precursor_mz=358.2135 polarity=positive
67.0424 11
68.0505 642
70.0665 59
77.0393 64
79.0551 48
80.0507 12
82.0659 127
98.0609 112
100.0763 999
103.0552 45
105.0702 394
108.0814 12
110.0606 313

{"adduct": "[M+H]+", "formula": "C20H27N3O3", "fragments": "105.0702 C8H9+, 100.0763 C5H10NO+, 68.0505 C4H6N+", "diagnostic_ions": "77.0393 = phenyl, 70.0665 = pyrrolinium (proline/pyrrolidine immonium)", "smiles": "Cc1cccc(CNC(=O)CN2CCC(OCc3c(C)noc3C)C2)c1", "instrument": "Bruker timsTOF Pro 2", "collision_energy": "60 eV", "ccs": "193.7"}
